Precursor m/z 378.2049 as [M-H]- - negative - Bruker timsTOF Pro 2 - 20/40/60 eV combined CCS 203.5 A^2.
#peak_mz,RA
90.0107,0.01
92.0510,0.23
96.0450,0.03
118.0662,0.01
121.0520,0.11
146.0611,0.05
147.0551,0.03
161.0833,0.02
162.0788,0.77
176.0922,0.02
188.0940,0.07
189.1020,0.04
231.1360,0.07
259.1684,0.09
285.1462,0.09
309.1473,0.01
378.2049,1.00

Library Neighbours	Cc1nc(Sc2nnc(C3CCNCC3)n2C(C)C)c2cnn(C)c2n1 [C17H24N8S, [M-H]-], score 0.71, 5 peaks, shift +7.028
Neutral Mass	379.2121
Formula	C20H25N7O
Precursor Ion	C20H24N7O-
Fragments	285.1462 C14H17N6O-; 259.1684 C13H19N6-; 231.1360 C11H15N6-; 189.1020 C11H13N2O-; 188.0940 C9H10N5-; 162.0788 C7H8N5-; 146.0611 C9H8NO-; 92.0510 C6H6N-
Smiles	c1cccc(NC(=O)C(C)N2CCN(c3nc(C)nc4c3cnn4C)CC2)c1
